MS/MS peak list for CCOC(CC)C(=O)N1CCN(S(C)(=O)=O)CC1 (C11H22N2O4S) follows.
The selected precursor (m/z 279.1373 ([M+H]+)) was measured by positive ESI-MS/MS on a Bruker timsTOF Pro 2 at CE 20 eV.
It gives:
strong (>30%): 87.081 165.070 279.138
medium (5-30%): 191.048 233.097
weak (<5%): 167.066
